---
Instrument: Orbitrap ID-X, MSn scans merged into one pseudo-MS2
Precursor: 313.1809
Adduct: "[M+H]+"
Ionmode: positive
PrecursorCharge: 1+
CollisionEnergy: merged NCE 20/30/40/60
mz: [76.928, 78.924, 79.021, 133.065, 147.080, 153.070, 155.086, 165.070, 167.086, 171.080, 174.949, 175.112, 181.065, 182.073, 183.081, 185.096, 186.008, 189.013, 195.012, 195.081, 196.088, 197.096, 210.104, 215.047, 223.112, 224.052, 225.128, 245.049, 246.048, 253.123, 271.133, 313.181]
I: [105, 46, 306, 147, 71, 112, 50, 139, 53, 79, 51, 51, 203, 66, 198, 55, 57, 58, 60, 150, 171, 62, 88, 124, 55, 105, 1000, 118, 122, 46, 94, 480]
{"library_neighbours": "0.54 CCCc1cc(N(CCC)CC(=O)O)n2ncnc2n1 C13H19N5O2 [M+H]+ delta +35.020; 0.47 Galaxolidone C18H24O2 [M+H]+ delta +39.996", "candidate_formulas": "C17H25FO4 (-0.2 ppm), C11H26FN4O3P (+3.1 ppm), C20H24O3 (+3.5 ppm); 16 CHNOPSFCl formulas within 5 ppm", "formula": "C20H24O3", "fragments": "271.133 C17H19O3+, 225.128 C16H17O+, 210.104 C15H14O+, 196.088 C14H12O+, 195.081 C14H11O+, 171.080 C12H11O+, 153.070 C12H9+, 133.065 C9H9O+", "neutral_losses": "C3H6 (propene) to 271.133", "class": "Steroids and steroid derivatives / Oxosteroids", "np_class": "Terpenoids > Diterpenoids > Abeoabietane diterpenoids", "name": "Triptophenolide", "smiles": "CC(C)c1ccc2c(c1O)CCC1C3=C(CCC21C)C(=O)OC3", "main_family": "Celastraceae"}
